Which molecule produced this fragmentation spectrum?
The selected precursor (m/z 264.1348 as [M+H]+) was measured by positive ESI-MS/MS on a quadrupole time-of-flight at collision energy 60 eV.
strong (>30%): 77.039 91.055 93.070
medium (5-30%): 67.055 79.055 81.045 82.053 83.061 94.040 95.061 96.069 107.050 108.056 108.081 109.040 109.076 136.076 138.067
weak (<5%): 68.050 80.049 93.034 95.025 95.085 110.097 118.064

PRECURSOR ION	C13H18N3O3+
FORMULA	C13H17N3O3
RDBE	7
SMILES	Cn1cncc1C(=O)N1CCC2(C(=O)O)CCCC12
NAME	rac-(3aR,6aS)-1-(1-methyl-1H-imidazole-5-carbonyl)-octahydrocyclopenta[b]pyrrole-3a-carboxylic acid
